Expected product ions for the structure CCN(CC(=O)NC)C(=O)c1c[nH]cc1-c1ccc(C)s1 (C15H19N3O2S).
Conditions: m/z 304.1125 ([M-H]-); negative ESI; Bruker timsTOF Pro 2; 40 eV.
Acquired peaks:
[115.087, 999] C5H11N2O-, [162.038, 673] C9H8NS-, [113.072, 175] C5H9N2O-, [102.056, 77], [99.056, 72] C4H7N2O-, [174.040, 72] C10H8NS-, [87.056, 69] C3H7N2O-, [161.029, 67] C9H7NS-, [242.039, 53] C12H8N3OS-, [244.031, 38] C12H8N2O2S-, [247.090, 35] C13H15N2OS-, [257.063, 32], [219.059, 32] C11H11N2OS-, [190.034, 28] C10H8NOS-, [215.027, 21] C11H7N2OS-
CCS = 183.7
